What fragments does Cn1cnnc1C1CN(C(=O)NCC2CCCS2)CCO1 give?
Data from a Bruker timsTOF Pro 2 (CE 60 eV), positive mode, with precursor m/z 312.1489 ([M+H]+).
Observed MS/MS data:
moz = [195.0882, 140.0817, 126.0669, 114.0666, 111.0782, 110.0716, 110.0339, 101.0426, 98.0715, 97.0637, 97.0109, 96.0559, 86.0602, 84.0556, 83.0239, 73.0106, 72.0445, 70.0283, 69.0447, 67.0542]
abundance = [14, 14, 19, 13, 9, 17, 9, 100, 59, 24, 23, 46, 40, 76, 14, 8, 14, 6, 13, 28]
label = ["C8H11N4O2+", "C6H10N3O+", "C5H8N3O+", "C4H8N3O+", "", "C5H8N3+", "C4H4N3O+", "C5H9S+", "C4H8N3+", "C6H9O+", "C5H5S+", "C4H6N3+", "C4H8NO+", "C3H6N3+", "C3H3N2O+", "C3H5S+", "C3H6NO+", "C3H4NO+", "C3H5N2+", "C5H7+"]
